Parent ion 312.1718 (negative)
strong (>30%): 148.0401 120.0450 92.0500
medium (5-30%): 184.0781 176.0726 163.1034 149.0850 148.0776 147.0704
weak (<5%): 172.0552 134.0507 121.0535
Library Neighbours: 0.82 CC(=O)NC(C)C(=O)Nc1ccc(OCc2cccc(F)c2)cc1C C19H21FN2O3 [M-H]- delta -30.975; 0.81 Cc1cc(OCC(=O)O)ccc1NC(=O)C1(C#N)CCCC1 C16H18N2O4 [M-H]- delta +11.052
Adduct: [M-H]-
Formula: C18H23N3O2
Fragments: 176.0726 C10H10NO2-; 148.0776 C9H10NO-; 148.0401 C8H6NO2-; 120.0450 C7H6NO-; 92.0500 C6H6N-
Smiles: Cc1cc(O)c(C(C)C)cc1NC(=O)C1CCn2ccnc2C1
Instrument: Bruker timsTOF Pro 2
Collision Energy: 60 eV
Ccs: 194.2
